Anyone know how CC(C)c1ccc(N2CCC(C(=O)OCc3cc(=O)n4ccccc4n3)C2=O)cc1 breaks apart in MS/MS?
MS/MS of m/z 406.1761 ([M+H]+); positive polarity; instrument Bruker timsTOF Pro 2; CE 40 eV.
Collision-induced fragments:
Large [30-100%] | 159.056,177.066
Medium [5-30%] | 131.061,160.076,188.071,202.123,230.118
Small [0-5%] | 118.065,132.045,132.081
CCS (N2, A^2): 198.4
